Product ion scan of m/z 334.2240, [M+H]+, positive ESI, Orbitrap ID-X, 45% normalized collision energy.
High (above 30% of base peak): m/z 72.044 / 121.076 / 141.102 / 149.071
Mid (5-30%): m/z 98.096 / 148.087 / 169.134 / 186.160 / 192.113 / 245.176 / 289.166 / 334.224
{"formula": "C17H27N5O2", "fragments": "245.176 C14H21N4+, 192.113 C10H14N3O+, 169.134 C9H17N2O+, 149.071 C8H9N2O+, 141.102 C7H13N2O+, 121.076 C7H9N2+, 98.096 C6H12N+, 72.044 C3H6NO+", "smiles": "CN(C)C(=O)N1CCN(C(=O)C2CCn3cncc3C2)C(C)(C)C1"}
